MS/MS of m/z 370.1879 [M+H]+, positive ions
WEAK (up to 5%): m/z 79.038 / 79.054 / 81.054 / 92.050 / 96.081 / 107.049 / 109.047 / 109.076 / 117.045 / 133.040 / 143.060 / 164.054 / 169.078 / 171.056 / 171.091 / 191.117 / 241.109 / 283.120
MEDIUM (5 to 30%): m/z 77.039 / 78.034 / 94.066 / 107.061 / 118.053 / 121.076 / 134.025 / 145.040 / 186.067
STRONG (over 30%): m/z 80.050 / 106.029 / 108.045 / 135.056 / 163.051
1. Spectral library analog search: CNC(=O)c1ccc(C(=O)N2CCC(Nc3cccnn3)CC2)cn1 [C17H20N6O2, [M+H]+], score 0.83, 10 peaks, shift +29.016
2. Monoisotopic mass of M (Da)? 369.1801
3. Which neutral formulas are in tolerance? C18H31Cl2F2N (+1.3 ppm), C19H23N5O3 (+1.4 ppm), C16H24F5N3O (-9.0 ppm); 52 CHNOPSFCl formulas within 10 ppm
4. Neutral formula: C19H23N5O3
5. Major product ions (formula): 163.051 C8H7N2O2+, 135.056 C7H7N2O+, 118.053 C7H6N2+, 108.045 C6H6NO+, 106.029 C6H4NO+, 94.066 C6H8N+, 80.050 C5H6N+, 78.034 C5H4N+
6. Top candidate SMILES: CNC(=O)c1ccc(C(=O)N2CCC3CCC32c2nnc(C(C)C)o2)cn1
7. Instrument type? Bruker timsTOF Pro 2
8. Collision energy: 60 eV
9. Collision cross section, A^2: 187.1
